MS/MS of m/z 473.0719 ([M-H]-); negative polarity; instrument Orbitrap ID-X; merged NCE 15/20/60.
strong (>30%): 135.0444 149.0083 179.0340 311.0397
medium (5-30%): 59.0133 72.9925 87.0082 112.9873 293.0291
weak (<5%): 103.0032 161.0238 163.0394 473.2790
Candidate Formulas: C14H19F5O12 (-1.0 ppm), C22H18O12 (-1.4 ppm), C16H20Cl2F4N6S (+1.8 ppm), C21H22ClF2O6P (-4.0 ppm); 240 CHNOPSFCl formulas within 5 ppm
Formula: C22H18O12
Rdbe: 14
Np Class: Shikimates and Phenylpropanoids; Phenylpropanoids (C6-C3); Cinnamic acids and derivatives
Smiles: O=C(C=Cc1ccc(O)c(O)c1)OC(C(=O)O)C(OC(=O)C=Cc1ccc(O)c(O)c1)C(=O)O
Name: Chicoric acid
Reported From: Echinacea purpurea, Echinacea pallida, Echinacea angustifolia, among others
